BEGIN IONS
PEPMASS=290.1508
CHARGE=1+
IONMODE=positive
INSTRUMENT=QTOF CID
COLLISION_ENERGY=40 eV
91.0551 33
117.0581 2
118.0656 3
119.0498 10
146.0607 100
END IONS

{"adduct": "[M+H]+", "formula": "C15H19N3O3", "smiles": "c1cc(OC)c(C#N)cc1CN1CCOC(C)C1C(N)=O"}
